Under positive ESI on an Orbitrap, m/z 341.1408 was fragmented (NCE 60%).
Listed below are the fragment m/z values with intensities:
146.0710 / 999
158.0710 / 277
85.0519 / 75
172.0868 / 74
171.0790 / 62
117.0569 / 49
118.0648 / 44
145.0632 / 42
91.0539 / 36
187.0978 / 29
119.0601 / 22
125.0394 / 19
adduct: [M+H]+
neutral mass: 340.1336
precursor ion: C18H18FN4O2+
fragments: 172.0868 C10H10N3+; 171.0790 C10H9N3+; 158.0710 C9H8N3+; 146.0710 C8H8N3+; 145.0632 C8H7N3+; 118.0648 C8H8N+; 91.0539 C7H7+
formula: C18H17FN4O2
rdbe: 12
groups: amide, benzene ring, pyridine, pyrazole, aryl fluoride
smiles: O=C(COc1ccc(F)cc1)NCCn1cc(-c2ccncc2)cn1
